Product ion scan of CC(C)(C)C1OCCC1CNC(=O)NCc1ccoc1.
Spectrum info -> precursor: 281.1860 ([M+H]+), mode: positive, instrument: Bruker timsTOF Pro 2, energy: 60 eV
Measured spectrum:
**Dominant (above 30% of base peak)** 81.034
**Intermediate (5-30%)** 95.086 81.070 79.054 77.039 67.054
**Minor (below 5%)** 93.070 85.064 70.065 69.070
